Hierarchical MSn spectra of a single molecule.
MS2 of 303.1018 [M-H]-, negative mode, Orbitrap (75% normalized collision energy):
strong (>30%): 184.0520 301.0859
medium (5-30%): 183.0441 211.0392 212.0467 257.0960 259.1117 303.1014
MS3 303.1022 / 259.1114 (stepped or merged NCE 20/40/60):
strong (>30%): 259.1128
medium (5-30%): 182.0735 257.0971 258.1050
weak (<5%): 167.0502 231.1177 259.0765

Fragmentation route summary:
C20H15O3-, minus CO2 gives C19H15O-
{"formula": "C20H16O3", "smiles": "c1ccc2c3c(c(O)c(Cc4ccccc4)c(O)c13)C(=O)CC2"}
